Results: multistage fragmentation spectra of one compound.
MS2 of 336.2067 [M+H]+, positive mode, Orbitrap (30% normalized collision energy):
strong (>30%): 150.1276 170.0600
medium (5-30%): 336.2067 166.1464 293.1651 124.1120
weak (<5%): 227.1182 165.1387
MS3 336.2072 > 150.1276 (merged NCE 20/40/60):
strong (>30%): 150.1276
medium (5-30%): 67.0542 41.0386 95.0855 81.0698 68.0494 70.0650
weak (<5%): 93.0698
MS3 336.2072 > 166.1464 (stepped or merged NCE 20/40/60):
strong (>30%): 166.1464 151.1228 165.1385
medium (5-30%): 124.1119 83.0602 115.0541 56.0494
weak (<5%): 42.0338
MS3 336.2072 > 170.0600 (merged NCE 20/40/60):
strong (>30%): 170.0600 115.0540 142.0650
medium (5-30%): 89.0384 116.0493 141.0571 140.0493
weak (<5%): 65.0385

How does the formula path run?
C21H26N3O+ -(C11H10N2O)-> C10H16N+
C21H26N3O+ -(C11H8NO)-> C10H18N2+
C21H26N3O+ -(C10H18N2)-> C11H8NO+
Provide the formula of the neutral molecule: C21H25N3O. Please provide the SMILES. Cc1ccnc2ccc(C(=O)N3CC(N4CC5CCCC5C4)C3)cc12.
